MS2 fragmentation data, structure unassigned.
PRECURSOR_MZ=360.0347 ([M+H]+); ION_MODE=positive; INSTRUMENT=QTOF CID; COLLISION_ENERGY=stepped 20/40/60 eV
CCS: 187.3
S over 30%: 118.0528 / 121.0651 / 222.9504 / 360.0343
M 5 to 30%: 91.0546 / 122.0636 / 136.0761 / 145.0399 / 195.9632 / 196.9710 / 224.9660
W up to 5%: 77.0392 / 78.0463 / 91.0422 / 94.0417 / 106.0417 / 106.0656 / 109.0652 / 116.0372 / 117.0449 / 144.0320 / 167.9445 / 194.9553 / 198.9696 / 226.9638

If [M+H]+ is correct, the neutral compound is 360.0347 - 1.0073 = 359.0274 Da.
Allowing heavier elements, C16H14BrN3O2 fits at +1.4 ppm (RDBE 11).
Can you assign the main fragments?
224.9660 C8H6BrN2O+, loss of C8H9NO
222.9504 C8H4BrN2O+, loss of C8H11NO
196.9710 C7H6BrN2+, loss of C9H9NO2
136.0761 C8H10NO+, loss of C8H5BrN2O
121.0651 C8H9O+, loss of C8H6BrN3O
118.0528 C7H6N2+, loss of C9H9BrNO2
91.0546 C7H7+, loss of C9H8BrN3O2; benzyl/tropylium
It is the C16H14BrN3O2 compound drawn as COc1cccc(CNC(=O)c2c[nH]c3ncc(Br)cc23)c1.
